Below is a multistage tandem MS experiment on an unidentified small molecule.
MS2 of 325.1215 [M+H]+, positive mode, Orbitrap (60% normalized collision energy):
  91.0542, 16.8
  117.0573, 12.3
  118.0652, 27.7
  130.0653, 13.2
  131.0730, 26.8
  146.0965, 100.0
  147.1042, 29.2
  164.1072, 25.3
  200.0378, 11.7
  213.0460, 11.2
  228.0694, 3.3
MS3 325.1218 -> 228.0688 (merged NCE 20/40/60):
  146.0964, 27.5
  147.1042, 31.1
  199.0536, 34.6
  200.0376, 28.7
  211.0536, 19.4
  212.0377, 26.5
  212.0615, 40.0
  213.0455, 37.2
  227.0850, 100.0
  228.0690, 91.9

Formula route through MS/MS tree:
C15H21N2O4S+ -(C5H7NO)-> C10H14NO3S+
What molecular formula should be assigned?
C15H20N2O4S
Please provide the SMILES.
CN1CCCc2ccc(S(=O)(=O)NC(=O)C3(C)COC3)cc21
